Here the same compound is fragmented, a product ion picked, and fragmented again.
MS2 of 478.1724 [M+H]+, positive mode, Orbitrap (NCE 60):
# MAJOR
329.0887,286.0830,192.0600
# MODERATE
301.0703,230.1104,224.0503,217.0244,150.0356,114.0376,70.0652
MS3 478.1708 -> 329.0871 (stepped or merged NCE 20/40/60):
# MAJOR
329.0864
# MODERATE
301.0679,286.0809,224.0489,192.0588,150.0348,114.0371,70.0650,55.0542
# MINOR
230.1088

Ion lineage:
C25H25FN5O2S+ -(C9H11NO)-> C16H14FN4OS+
FORMULA	C25H24FN5O2S
SMILES	O=C(Cn1nc(-c2ccc(F)cc2)c2sc(N3CCCC3)nc2c1=O)NCCc1ccccc1
